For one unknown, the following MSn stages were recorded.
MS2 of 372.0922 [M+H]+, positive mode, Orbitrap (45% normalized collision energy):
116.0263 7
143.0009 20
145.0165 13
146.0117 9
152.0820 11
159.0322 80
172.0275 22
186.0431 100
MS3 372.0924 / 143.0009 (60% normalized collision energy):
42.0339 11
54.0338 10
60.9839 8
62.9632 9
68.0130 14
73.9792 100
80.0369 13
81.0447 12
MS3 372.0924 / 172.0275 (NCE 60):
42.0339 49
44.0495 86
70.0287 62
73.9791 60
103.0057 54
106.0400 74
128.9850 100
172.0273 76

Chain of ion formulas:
C16H17ClF2N3O3+, minus C11H13F2NO2 gives C5H4ClN2O+
C16H17ClF2N3O3+, minus C10H10F2O2 gives C6H7ClN3O+
FORMULA	C16H16ClF2N3O3
SMILES	COc1ncc(Cl)c(N2CCOC(c3ccc(OC(F)F)cc3)C2)n1
